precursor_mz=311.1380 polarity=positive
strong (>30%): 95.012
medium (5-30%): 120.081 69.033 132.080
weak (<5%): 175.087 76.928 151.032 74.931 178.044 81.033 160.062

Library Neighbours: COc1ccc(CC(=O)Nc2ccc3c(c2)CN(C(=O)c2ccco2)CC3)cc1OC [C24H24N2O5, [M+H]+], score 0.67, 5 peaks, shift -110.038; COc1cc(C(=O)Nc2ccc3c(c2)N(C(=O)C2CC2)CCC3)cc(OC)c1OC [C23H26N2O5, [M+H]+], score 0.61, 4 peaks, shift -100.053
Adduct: [M+H]+
Neutral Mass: 310.1317
Candidate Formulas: C12H19N6O2P (0.0 ppm), C13H18F4N2O2 (+0.9 ppm), C8H16F2N8O3 (-2.0 ppm), C18H18N2O3 (-3.3 ppm), C9H20FN6O3P (-3.6 ppm); 21 CHNOPSFCl formulas within 5 ppm
Formula: C18H18N2O3
Groups: amide; benzene ring; furan
Smiles: O=C(Nc1ccc2c(c1)CN(C(=O)c1ccco1)CC2)C1CC1
Instrument: Orbitrap ID-X
Collision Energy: NCE 60
